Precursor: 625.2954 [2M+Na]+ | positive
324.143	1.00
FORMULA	C15H19N5O2
FRAGMENTS	324.143 C15H19N5NaO2+
INSTRUMENT	Bruker timsTOF Pro 2
COLLISION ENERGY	20/40/60 eV combined
CCS	234.5
